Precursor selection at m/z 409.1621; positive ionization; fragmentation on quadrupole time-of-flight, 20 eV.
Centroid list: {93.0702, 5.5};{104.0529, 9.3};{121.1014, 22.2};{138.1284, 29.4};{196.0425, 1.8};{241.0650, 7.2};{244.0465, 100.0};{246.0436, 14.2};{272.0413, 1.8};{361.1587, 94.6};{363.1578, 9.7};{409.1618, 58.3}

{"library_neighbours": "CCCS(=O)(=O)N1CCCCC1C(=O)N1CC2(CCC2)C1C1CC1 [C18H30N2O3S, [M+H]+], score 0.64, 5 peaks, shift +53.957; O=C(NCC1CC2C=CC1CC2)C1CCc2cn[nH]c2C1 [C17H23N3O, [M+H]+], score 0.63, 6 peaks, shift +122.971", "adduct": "[M+H]+", "candidate_formulas": "C16H31ClF2O5S (-0.1 ppm), C18H29ClO8 (-0.7 ppm), C20H28N2O3S2 (+1.7 ppm); 163 CHNOPSFCl formulas within 10 ppm", "formula": "C20H28N2O3S2", "rdbe": "8", "groups": "amide; sulfonamide; thioether; benzene ring", "smiles": "CSCCC(NS(=O)(=O)c1ccccc1)C(=O)NCC1CC2CC1C1CC21"}
